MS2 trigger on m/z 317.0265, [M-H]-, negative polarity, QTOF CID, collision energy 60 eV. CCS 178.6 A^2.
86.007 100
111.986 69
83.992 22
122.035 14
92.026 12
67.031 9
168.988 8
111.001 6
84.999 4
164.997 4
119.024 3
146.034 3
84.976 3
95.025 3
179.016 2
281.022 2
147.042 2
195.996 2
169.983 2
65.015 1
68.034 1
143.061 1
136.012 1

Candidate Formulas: C14H11ClN4OS (-1.4 ppm), C11H12ClFN4O2S (-5.0 ppm), C14H8ClFN4O2 (+5.6 ppm); 89 CHNOPSFCl formulas within 10 ppm
Formula: C14H11ClN4OS
Smiles: O=C(NCc1cnc(-c2ccc(Cl)cc2)s1)c1cc[nH]n1
